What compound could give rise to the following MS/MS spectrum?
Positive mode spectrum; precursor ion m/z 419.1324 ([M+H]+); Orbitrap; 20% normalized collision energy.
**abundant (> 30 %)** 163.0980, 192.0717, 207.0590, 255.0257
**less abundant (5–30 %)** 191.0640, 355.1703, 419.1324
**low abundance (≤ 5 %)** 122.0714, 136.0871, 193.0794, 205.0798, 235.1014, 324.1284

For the [M+H]+ case the neutral comes to 419.1324 - 1.0073 = 418.1251 Da.
Got 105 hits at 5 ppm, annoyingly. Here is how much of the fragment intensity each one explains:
C12H19ClF4N8O2 -1.0 ppm, 94%
C12H21F3N6O5S +1.2 ppm, 95%
C18H22N6O2S2 +1.3 ppm, 100%
C15H23FN6O3S2 -1.4 ppm, 95%
With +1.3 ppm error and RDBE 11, C18H22N6O2S2 fits the fragments better than the alternatives.
Interpretation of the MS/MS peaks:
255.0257 C10H11N2O2S2+, loss of C8H12N4
207.0590 C10H11N2OS+, loss of C8H12N4OS
193.0794 C10H13N2S+, loss of C8H10N4O2S
192.0717 C10H12N2S+, loss of C8H11N4O2S
191.0640 C10H11N2S+, loss of C8H12N4O2S
163.0980 C8H11N4+, loss of C10H12N2O2S2
Structural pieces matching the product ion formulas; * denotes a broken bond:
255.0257 *S(=O)(=O)c1cc(-c2nc(C)cs2)n(C)c1C
193.0794 *c1cc(-c2nc(C)cs2)n(C)c1C
192.0717 *c1cc(-c2nc(C)cs2)n(C)c1C
191.0640 *c1cc(-c2nc(C)cs2)n(C)c1C
Identified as N1(S(=O)(=O)c2cc(-c3nc(C)cs3)n(C)c2C)CCN(c2ncccn2)CC1 (molecular formula C18H22N6O2S2).
Likely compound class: Piperazines
